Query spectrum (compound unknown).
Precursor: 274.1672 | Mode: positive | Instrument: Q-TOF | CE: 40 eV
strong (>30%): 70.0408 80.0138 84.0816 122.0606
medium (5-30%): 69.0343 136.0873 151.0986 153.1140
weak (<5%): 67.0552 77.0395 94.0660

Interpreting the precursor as [M+H]+ gives M = 274.1672 - 1.0073, i.e. 273.1599 Da.
Tolerance 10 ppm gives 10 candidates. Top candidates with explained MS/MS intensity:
C11H20FN5O2 -0.7 ppm, 100%
C12H24N3O2P -2.5 ppm, 100%
C14H19N5O +3.5 ppm, 100%
Parsimony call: C14H19N5O (+3.5 ppm, RDBE 8) beats C11H20FN5O2, which covers the fragments equally but needs more heteroatom kinds.
Reading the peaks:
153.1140 C7H13N4+, loss of C7H7NO
151.0986 C7H11N4+, loss of C7H9NO
136.0873 C7H10N3+, loss of C7H10N2O
122.0606 C7H8NO+, loss of C7H12N4
84.0816 C5H10N+, loss of C9H10N4O; tetrahydropyridinium (piperidine type)
80.0138 C4H2NO+, loss of C10H18N4
77.0395 C6H5+, loss of C8H15N5O
70.0408 C2H4N3+, loss of C12H16N2O
Substructures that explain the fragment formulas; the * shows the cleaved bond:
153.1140 *N1CCCCC1c1nc[nH]n1
151.0986 *N1CCCCC1c1nc[nH]n1
136.0873 *CCCCC(*)c1nc[nH]n1
122.0606 *Cc1cnoc1C1CC1
Everything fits n1[nH]cnc1C1CCCCN1Cc1cnoc1C1CC1, a C14H19N5O molecule.
Be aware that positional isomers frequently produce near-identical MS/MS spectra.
